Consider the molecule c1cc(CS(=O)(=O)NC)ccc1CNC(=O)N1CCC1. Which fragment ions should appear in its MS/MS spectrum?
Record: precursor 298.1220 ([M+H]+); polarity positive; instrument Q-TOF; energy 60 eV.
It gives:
strong (>30%): 78.0469 [C6H6+] 91.0549 [C7H7+] 103.0549 [C8H7+] 104.0628 [C8H8+]
medium (5-30%): 77.0390 [C6H5+]
weak (<5%): 84.0445 [C4H6NO+] 119.0732 [C8H9N+]
CCS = 169.0
